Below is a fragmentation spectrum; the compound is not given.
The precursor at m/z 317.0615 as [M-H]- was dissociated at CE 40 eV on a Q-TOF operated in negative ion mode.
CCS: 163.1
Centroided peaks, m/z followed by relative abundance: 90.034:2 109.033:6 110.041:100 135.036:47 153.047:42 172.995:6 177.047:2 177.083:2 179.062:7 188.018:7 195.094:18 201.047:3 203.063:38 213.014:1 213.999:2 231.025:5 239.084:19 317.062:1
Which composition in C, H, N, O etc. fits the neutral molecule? C12H15FN2O5S
Functional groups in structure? carboxylic acid; amide; aniline nitrogen; sulfonamide; benzene ring; aryl fluoride
Q: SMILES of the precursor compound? CS(=O)(=O)Nc1ccc(F)cc1C(=O)NCCCC(=O)O
